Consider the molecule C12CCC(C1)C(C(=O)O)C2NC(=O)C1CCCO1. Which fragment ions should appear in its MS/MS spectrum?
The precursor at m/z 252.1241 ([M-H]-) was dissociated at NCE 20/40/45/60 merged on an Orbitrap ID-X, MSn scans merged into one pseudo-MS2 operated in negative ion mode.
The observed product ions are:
- above 30% of base peak: 41.998 [CNO-]	84.045 [C4H6NO-]	114.056 [C5H8NO2-]	252.124 [C13H18NO4-]
- 5-30%: 72.009 [C2H2NO2-]
- below 5%: 96.045 [C5H6NO-]	154.087 [C8H12NO2-]	178.124 [C11H16NO-]
